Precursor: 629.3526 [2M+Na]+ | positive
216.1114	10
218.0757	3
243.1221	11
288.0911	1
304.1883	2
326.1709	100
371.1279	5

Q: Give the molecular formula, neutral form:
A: C14H21N7O
Q: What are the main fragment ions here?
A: 326.1709 C14H21N7NaO+, 216.1114 C10H15N3NaO+
Q: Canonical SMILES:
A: C1(n2nnnc2C(C)NC(=O)c2cc(C(C)C)n(C)n2)CC1
Q: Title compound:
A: N-[1-(1-cyclopropyl-1H-1,2,3,4-tetrazol-5-yl)ethyl]-1-methyl-5-(propan-2-yl)-1H-pyrazole-3-carboxamide
Q: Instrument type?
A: Bruker timsTOF Pro 2
Q: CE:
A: 20/40/60 eV combined
Q: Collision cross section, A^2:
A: 256.8
